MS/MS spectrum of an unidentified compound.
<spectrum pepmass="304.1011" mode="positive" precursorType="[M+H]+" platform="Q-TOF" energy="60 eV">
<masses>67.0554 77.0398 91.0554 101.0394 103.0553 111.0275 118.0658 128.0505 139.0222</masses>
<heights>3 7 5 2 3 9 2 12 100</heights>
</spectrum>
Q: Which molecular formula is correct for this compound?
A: C16H17NO3S
Q: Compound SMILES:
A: Cc1cc(C(=O)Nc2cccc(C(C)C(=O)O)c2)sc1C
